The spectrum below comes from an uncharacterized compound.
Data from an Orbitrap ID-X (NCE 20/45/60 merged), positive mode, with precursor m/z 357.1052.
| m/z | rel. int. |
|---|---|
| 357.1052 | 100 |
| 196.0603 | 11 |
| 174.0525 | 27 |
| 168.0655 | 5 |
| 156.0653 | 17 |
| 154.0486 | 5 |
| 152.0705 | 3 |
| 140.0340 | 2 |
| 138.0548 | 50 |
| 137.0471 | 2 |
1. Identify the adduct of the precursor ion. [M+H]+
2. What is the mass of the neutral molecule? 356.0984
3. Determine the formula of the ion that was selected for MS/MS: C16H16F3N2O4+
4. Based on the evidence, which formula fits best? C16H15F3N2O4
5. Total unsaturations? 9
6. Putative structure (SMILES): COc1cn(CC(=O)Nc2cccc(C(F)(F)F)c2)c(CO)cc1=O
